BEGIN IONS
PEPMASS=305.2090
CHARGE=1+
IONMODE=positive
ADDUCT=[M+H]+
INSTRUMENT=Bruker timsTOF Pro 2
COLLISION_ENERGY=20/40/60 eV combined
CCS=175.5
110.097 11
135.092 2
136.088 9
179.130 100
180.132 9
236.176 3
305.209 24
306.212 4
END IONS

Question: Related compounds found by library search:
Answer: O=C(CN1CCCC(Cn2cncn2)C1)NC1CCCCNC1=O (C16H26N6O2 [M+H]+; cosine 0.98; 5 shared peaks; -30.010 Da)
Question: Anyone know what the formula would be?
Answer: C15H24N6O
Question: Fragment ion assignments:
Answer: 179.130 C9H15N4+, 136.088 C7H10N3+, 110.097 C7H12N+
Question: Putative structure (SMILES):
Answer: CC(C)(C)c1nc(CN2CCCC(Cn3cncn3)C2)no1
